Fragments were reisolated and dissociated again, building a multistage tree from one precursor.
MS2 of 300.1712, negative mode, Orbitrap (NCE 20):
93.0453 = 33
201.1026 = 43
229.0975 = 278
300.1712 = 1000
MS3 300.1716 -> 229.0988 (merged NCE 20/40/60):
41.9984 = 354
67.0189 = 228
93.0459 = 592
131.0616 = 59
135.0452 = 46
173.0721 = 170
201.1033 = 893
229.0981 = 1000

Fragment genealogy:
C17H22N3O2- -(C4H9N)-> C13H13N2O2-
Which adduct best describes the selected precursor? [M-H]-. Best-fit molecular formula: C17H23N3O2. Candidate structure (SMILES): O=C(Nc1ccncc1)C1CCCCC1C(=O)N1CCCC1.
